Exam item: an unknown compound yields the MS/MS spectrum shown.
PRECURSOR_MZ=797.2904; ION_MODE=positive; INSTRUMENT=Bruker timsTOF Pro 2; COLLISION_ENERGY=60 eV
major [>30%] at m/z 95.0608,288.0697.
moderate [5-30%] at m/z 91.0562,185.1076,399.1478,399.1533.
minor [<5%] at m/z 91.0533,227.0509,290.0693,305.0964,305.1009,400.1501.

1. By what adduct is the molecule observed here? [2M+H]+
2. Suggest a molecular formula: C20H22N4O3S
3. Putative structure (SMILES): Cc1ccc(S(=O)(=O)NCc2ccccc2)cc1C(=O)NC(C)c1ncc[nH]1
